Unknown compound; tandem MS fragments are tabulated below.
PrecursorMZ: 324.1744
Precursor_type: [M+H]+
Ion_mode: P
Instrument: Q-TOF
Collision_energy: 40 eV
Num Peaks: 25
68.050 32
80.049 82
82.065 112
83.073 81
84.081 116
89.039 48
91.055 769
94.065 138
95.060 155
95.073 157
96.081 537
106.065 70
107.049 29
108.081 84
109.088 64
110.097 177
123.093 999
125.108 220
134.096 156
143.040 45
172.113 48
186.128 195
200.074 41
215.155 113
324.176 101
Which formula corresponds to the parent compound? C16H25N3O2S
Which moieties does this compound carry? secondary amine; tertiary amine; sulfonamide; benzene ring; piperidine; pyrrolidine
Please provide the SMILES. CN(C)Cc1ccc(S(=O)(=O)N2CCCC3CNCC32)cc1
